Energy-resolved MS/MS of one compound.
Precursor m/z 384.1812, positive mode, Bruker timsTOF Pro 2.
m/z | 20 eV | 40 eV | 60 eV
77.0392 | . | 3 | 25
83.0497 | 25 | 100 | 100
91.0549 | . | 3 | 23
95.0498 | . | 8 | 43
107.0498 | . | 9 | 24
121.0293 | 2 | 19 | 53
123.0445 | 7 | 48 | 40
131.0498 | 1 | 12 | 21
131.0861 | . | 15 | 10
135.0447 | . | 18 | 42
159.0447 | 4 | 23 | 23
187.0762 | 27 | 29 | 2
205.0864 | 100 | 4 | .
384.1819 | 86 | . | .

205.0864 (C12H13O3+) dominates at low energy and 83.0497 (C5H7O+) at high energy.
Q: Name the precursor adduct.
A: [M+H]+
Q: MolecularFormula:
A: C22H25NO5
Q: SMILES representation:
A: CN(CC1COc2ccccc2O1)C(=O)c1ccccc1OCC1CCCO1
